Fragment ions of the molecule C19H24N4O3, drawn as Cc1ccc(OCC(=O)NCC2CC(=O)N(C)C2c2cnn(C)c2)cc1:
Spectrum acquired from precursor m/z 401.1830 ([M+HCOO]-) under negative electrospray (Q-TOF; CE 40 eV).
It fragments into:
            Peak m/z    RelativeIntensity           assignment
==============================================================
             91.0303                   66              C5H3N2-
            107.0494                  428               C7H7O-
            117.0450                   82              C7H5N2-
            161.0711                  104             C9H9N2O-
            178.0983                 1000            C9H12N3O-
            190.0981                  115           C10H12N3O-
            297.1704                  147
            355.1883                   89
Ion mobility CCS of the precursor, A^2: 194.8
